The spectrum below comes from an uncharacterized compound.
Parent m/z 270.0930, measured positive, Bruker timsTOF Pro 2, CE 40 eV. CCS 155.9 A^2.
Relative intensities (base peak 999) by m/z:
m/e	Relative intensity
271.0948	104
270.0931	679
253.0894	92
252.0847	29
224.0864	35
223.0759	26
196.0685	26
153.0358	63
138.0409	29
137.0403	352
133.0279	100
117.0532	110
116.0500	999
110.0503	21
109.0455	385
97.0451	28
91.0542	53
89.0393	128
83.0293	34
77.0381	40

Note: [M+H-H2O]+ assumed; M = 270.0930 + 17.0033 = 287.0963 Da.
formula_candidates=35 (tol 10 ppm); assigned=C16H14FNO3; error=+1.8 ppm; rdbe=10
Main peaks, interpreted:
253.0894 C16H12FNO+, loss of HO
153.0358 C8H6FO2+, loss of C8H7N
137.0403 C8H6FO+, loss of C8H7NO
133.0279 C8H5O2+, loss of C8H8FN
116.0500 C8H6N+, loss of C8H7FO2
109.0455 C7H6F+, loss of C9H7NO2; fluorobenzyl
91.0542 C7H7+, loss of C9H6FNO2; benzyl/tropylium
Product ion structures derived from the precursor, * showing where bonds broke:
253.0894 *Cc1cc(F)cc(C*)c1OCc1ccccc1C#N
153.0358 *c1c(CO)cc(F)cc1CO
133.0279 *c1cc(CO)c(*)c(CO)c1
116.0500 *Cc1ccccc1C#N
Compound: O(Cc1ccccc1C#N)c1c(CO)cc(F)cc1CO; Formula: C16H14FNO3
